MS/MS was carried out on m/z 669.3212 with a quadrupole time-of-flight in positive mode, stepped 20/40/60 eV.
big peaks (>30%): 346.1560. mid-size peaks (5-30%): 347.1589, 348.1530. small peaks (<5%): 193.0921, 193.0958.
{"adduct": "[2M+Na]+", "formula": "C16H25N3O2S", "fragments": "346.1560 C16H25N3NaO2S+", "smiles": "Cc1nc(C(C)(C)NC(=O)CCCNC(=O)C2CC2)sc1C"}
